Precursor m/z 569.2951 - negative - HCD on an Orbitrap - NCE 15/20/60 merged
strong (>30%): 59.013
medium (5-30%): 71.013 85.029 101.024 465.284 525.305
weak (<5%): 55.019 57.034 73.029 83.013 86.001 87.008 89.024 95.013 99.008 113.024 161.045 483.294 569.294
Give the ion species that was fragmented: [M-H]-
Monoisotopic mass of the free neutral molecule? 570.3040
Determine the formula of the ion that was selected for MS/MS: C29H45O11-
Can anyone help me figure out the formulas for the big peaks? 525.305 C28H45O9-, 465.284 C26H41O7-, 101.024 C4H5O3-, 71.013 C3H3O2-, 59.013 C2H3O2-
Note: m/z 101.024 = C4H5O3-
Annotated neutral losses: CO2 (carbon dioxide) to 525.305
Which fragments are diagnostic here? 113.024 = hexuronic-acid or hexose ring fragment, 59.013 = acetate or sugar cross-ring ion
Assigned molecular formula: C29H46O11
Rings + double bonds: 7
Compound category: Lipids and lipid-like molecules > Prenol lipids > Terpene glycosides
Predicted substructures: carboxylic acid; ester; alcohol; glycoside
SMILES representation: C=C1C(OC2OC(CO)C(O)C(O)C2O)CC2C(C)(C)C(O)CCC2(C)C1CCC(C)=CCOC(=O)CC(=O)O
